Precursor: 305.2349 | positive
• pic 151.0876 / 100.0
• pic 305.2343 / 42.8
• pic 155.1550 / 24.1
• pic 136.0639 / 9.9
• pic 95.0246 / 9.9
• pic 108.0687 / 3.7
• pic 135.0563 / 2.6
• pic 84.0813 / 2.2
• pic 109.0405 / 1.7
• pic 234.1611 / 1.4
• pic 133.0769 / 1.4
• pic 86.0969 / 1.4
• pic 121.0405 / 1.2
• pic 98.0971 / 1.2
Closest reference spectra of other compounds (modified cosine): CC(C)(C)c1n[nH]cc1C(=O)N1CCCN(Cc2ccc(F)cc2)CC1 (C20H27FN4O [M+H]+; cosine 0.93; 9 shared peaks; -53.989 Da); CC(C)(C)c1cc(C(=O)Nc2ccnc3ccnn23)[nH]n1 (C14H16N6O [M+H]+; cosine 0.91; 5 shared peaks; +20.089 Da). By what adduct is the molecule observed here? [M+H]+. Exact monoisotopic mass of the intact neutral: 304.2263. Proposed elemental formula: C17H28N4O. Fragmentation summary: 155.1550 C9H19N2+; 151.0876 C8H11N2O+; 136.0639 C7H8N2O+; 108.0687 C6H8N2+; 95.0246 C4H3N2O+. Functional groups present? amide, tertiary amine, pyrazole. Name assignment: 1-(3-tert-butyl-1H-pyrazole-4-carbonyl)-4-cyclopropyl-6-methyl-1,4-diazepane. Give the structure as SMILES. CC1CN(C(=O)c2c[nH]nc2C(C)(C)C)CCN(C2CC2)C1. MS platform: Bruker timsTOF Pro 2. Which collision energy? 20/40/60 eV combined.
